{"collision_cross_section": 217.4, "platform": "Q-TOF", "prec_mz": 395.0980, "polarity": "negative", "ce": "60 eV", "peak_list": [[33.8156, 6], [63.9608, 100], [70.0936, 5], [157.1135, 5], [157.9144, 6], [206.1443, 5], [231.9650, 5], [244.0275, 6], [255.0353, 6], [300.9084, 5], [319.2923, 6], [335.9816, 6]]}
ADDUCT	[M-H]-
FORMULA	C17H21ClN4O3S
RDBE	9
GROUPS	amide, sulfonamide, benzene ring, pyrazole, aryl chloride
SMILES	CC(C)c1c(NC(=O)CN2CCCS2(=O)=O)cnn1-c1ccc(Cl)cc1
NAME	N-[1-(4-chlorophenyl)-5-(propan-2-yl)-1H-pyrazol-4-yl]-2-(1,1-dioxo-1lambda6,2-thiazolidin-2-yl)acetamide
